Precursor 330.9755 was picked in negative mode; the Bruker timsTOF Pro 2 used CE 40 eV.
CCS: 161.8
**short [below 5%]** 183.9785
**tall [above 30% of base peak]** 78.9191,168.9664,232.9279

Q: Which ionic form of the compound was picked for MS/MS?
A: [M-H]-
Q: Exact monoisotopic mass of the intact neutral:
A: 331.9830
Q: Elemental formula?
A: C11H13BrN2O3S
Q: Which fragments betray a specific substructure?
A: 78.9191 = bromide
Q: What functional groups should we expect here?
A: amide; sulfonamide; benzene ring; aryl bromide
Q: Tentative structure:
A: Cc1cc(Br)ccc1S(=O)(=O)NC1(C(N)=O)CC1
Q: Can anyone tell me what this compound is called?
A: 1-(4-bromo-2-methylbenzenesulfonamido)cyclopropane-1-carboxamide
